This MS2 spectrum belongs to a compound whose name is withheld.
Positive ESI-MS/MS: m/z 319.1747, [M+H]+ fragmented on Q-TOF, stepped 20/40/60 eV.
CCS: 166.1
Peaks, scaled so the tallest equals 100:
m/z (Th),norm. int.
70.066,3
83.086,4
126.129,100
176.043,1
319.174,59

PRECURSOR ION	C14H22F3N4O+
FRAGMENTS	126.129 C8H16N+; 83.086 C6H11+
DIAGNOSTIC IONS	70.066 = pyrrolinium (proline/pyrrolidine immonium)
FORMULA	C14H21F3N4O
RDBE	5
GROUPS	amide; tertiary amine; pyrrolidine; pyrazole; trifluoromethyl
SMILES	CC1CCC(C)N1C(C)C(=O)Nc1ccn(CC(F)(F)F)n1
NAME	2-(2,5-dimethylpyrrolidin-1-yl)-N-[1-(2,2,2-trifluoroethyl)-1H-pyrazol-3-yl]propanamide
